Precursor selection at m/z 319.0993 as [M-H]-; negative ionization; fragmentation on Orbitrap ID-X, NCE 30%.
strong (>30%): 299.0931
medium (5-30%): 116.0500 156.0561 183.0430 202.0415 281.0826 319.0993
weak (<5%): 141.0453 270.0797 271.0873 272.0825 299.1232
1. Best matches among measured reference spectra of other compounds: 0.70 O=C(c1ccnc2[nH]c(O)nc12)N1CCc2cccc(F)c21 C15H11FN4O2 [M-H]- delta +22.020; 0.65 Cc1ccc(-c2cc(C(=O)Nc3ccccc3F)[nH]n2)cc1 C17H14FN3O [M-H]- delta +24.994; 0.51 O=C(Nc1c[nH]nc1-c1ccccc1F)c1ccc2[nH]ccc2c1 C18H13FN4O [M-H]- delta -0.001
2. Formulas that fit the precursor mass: C9H19ClF2N4O4 (+0.9 ppm), C8H11F3N10O (-1.1 ppm), C14H18F2O6 (-1.8 ppm), C14H22Cl2N2O2 (+2.3 ppm), C18H13FN4O (-2.4 ppm); 29 CHNOPSFCl formulas within 5 ppm
3. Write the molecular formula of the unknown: C18H13FN4O
4. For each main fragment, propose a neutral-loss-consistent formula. 299.0931 C18H11N4O-, 281.0826 C18H9N4-, 183.0430 C10H5N3O-, 156.0561 C9H6N3-, 116.0500 C8H6N-
5. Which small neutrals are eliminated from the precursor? FH (hydrogen fluoride) to 299.0931
6. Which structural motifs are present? amide, nitrile, benzene ring, pyrazole, aryl fluoride
7. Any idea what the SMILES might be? Cc1c(C#N)cccc1C(=O)Nc1cn[nH]c1-c1ccccc1F
8. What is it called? 3-cyano-N-[3-(2-fluorophenyl)-1H-pyrazol-4-yl]-2-methylbenzamide
